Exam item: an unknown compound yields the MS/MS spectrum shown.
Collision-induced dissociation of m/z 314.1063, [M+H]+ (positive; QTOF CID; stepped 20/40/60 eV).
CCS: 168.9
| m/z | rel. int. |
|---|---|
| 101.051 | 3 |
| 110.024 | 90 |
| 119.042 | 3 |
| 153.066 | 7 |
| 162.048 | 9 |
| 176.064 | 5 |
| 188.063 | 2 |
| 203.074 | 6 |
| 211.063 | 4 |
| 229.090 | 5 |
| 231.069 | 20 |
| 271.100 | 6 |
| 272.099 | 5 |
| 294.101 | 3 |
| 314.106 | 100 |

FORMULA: C12H13F2N5O3
SMILES: Cc1cc(C(=O)N2CCn3c(nn(CC(F)F)c3=O)C2)no1
